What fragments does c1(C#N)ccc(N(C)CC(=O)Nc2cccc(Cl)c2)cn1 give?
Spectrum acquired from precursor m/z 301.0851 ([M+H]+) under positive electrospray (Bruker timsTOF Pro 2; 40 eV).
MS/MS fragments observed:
104.0372:10 105.0447:7 118.0531:12 119.0609:16 132.0564:48 146.0720:100 159.0436:7 174.0670:42
CCS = 178.4
